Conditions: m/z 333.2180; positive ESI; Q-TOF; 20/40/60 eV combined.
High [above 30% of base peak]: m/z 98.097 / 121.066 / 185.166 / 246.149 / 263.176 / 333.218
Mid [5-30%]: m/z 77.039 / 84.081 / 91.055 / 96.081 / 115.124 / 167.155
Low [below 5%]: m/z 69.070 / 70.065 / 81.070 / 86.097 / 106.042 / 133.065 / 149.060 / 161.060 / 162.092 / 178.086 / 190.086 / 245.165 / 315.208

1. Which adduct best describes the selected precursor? [M+H]+
2. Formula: C19H28N2O3
3. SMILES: COc1cccc(CC(=O)N2CCCC(CNC(=O)C(C)C)C2)c1
